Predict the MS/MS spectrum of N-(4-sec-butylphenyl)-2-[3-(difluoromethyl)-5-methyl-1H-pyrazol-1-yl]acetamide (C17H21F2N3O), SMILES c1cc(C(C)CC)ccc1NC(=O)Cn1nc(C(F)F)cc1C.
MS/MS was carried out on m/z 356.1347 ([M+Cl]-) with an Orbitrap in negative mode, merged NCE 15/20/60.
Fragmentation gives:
320.1578, 999 / 125.0513, 616 / 356.1369, 237 / 151.0302, 99 / 145.0574, 93 / 148.1123, 55 / 131.0419, 54 / 171.0367, 49 / 105.0449, 46 / 111.0357, 45
